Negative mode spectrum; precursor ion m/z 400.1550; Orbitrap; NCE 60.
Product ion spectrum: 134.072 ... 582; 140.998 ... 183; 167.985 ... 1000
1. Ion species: [M-H]-
2. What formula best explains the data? C20H24ClN5O2
3. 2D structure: C1(N(c2ccncn2)C2CC2)CCN(C(=O)Nc2cc(Cl)ccc2OC)CC1
4. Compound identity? N-(5-Chloro-2-methoxyphenyl)-4-[cyclopropyl(pyrimidin-4-yl)amino]piperidine-1-carboxamide
